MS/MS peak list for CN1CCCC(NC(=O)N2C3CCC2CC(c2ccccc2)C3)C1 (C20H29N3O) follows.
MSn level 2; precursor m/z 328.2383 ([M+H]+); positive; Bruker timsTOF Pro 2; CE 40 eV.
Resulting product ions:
-----
- 141.103		100
- 98.097		63
- 129.071		23
- 91.055		20
- 188.145		15
- 171.118		12
- 143.086		7
- 186.129		5
-----
Ion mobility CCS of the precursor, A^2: 193.5
